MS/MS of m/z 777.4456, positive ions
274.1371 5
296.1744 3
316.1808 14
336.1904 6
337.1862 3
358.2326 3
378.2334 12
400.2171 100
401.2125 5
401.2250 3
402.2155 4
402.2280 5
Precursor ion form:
[2M+Na]+
Q: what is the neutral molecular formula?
C21H29F2N3O
For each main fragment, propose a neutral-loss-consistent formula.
400.2171 C21H29F2N3NaO+
Compound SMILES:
CC(C)Cn1cc(C(F)F)c(C(=O)Nc2c(C(C)C)cccc2C(C)C)n1
Structure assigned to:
N-[2,6-bis(propan-2-yl)phenyl]-4-(difluoromethyl)-1-(2-methylpropyl)-1H-pyrazole-3-carboxamide
Instrument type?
Bruker timsTOF Pro 2
CE:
60 eV
Collision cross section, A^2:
285.0
